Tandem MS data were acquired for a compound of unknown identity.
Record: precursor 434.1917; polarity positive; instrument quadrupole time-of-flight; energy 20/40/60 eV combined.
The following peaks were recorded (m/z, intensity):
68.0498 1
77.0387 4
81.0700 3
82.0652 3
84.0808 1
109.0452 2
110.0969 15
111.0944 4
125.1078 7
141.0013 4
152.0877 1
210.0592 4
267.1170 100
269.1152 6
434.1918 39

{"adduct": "[M+H]+", "formula": "C22H28FN3O3S", "smiles": "CC(C(=O)N(C)Cc1cccc(F)c1)N1CCC(NS(=O)(=O)c2ccccc2)CC1", "name": "2-(4-benzenesulfonamidopiperidin-1-yl)-N-[(3-fluorophenyl)methyl]-N-methylpropanamide"}
